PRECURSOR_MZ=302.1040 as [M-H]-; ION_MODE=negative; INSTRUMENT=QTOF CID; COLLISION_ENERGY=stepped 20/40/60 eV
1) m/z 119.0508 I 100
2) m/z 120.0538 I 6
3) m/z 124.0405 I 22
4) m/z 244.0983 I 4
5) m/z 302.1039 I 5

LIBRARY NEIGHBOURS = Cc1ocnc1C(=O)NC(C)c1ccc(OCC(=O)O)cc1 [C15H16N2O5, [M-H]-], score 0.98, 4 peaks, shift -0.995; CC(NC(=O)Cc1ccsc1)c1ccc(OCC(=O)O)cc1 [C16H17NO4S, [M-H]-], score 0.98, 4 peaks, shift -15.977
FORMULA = C16H17NO5
GROUPS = carboxylic acid, amide, benzene ring, furan
SMILES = Cc1cc(C(=O)NC(C)c2ccc(OCC(=O)O)cc2)co1
